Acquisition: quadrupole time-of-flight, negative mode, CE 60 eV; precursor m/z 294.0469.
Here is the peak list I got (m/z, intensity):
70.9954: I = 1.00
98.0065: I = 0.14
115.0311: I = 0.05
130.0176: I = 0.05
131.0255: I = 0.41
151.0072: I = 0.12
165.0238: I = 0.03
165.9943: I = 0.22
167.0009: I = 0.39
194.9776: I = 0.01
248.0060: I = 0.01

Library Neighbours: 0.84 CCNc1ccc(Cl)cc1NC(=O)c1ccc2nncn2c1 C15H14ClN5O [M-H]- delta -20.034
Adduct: [M-H]-
Formula: C13H14ClN3OS
Fragments: 167.0009 C7H4ClN2O-, 165.9943 C7H3ClN2O-, 131.0255 C7H3N2O-
Smiles: CCNc1ccc(Cl)cc1NC(=O)c1scnc1C
